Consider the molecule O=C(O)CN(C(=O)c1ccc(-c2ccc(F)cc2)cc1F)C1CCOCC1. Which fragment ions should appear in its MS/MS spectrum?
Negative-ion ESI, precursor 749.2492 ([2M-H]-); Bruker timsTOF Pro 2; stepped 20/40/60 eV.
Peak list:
169.0457 37 C12H6F-
189.0520 454 C12H7F2-
226.0660 122
310.1251 653 C19H17FNO2-
374.1213 999 C20H18F2NO4-
Ion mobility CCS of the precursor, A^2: 275.4
